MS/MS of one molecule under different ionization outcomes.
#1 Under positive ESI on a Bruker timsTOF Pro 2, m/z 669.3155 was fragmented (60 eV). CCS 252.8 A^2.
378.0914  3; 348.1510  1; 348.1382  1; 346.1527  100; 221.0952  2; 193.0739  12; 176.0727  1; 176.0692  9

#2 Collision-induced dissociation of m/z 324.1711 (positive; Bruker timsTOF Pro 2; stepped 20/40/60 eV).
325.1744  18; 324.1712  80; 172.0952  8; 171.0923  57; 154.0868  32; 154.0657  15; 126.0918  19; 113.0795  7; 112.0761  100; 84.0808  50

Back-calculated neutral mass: 323.1631 from 669.3155 as [2M+Na]+; 323.1638 from 324.1711 as [M+H]+.
What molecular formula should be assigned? C19H21N3O2
Which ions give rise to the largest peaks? from the [2M+Na]+ precursor, 346.1527 C19H21N3NaO2+, 193.0739 C11H10N2Na+, 176.0692 C8H11NNaO2+
Best-matching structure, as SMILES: CC(=O)N1CCCC(C(=O)Nc2ncccc2-c2ccccc2)C1
